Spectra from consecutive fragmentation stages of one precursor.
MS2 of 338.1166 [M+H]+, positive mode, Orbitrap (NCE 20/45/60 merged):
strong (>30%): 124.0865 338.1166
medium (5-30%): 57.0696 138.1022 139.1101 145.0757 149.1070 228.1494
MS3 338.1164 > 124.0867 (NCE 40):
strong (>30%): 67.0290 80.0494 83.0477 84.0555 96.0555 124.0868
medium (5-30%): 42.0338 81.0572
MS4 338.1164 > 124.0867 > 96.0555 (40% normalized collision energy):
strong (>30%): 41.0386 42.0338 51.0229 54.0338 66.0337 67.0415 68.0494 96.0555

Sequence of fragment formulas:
C15H20N3O4S+ -(C9H10O4S)-> C6H10N3+ -(C2H4)-> C4H6N3+
Top-ranked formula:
C15H19N3O4S
Which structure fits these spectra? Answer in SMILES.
Cc1ccc(S(=O)(=O)Nc2cc(C(C)(C)C)[nH]n2)cc1C(=O)O
Title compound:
5-[(3-tert-butyl-1H-pyrazol-5-yl)sulfamoyl]-2-methylbenzoic acid
